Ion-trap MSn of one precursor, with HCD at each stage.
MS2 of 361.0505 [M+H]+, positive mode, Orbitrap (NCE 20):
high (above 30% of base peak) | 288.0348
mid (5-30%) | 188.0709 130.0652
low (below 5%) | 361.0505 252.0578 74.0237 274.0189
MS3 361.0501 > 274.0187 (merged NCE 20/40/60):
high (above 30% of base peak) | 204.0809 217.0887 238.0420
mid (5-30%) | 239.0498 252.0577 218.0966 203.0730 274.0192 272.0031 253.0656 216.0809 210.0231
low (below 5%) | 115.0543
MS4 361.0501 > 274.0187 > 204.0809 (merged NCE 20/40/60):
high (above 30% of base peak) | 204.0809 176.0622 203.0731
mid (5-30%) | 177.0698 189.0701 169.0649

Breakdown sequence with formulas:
C18H15Cl2N2O2+ -(C3H5NO2)-> C15H10Cl2N+ -(Cl2)-> C15H10N+
formula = C18H14Cl2N2O2
class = Alkaloids and derivatives / Harmala alkaloids
smiles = O=C(O)C1Cc2c([nH]c3ccccc23)C(c2ccc(Cl)cc2Cl)N1
name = GNF-Pf-4188
